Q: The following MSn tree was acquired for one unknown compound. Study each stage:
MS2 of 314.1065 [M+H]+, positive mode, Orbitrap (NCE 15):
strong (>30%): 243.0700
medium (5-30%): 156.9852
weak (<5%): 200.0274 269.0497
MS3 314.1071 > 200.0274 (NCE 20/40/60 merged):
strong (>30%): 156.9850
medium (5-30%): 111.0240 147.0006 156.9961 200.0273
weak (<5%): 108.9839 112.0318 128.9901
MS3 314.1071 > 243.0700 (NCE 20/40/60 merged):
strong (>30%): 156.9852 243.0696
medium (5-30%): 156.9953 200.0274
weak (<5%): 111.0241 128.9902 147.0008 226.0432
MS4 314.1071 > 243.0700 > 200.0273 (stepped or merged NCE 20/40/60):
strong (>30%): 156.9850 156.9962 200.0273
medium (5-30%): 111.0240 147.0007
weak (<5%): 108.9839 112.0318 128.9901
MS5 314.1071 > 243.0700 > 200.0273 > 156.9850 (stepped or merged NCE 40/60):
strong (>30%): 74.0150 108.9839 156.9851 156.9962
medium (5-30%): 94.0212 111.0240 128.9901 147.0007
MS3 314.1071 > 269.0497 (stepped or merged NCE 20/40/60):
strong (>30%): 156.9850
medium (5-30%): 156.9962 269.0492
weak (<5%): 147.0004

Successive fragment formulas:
C14H18ClFN3O2+ -(C5H10N2O)-> C9H8ClFNO+
C14H18ClFN3O2+ -(C3H5NO)-> C11H13ClFN2O+ -(C2H5N)-> C9H8ClFNO+ -(C2H5N)-> C7H3ClFO+
C14H18ClFN3O2+ -(C2H7N)-> C12H11ClFN2O2+
Chemical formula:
C14H17ClFN3O2
Deduced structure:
CCNC(=O)N1CCN(C(=O)c2cc(Cl)ccc2F)CC1
Annotated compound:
4-(5-chloro-2-fluorobenzoyl)-N-ethylpiperazine-1-carboxamide
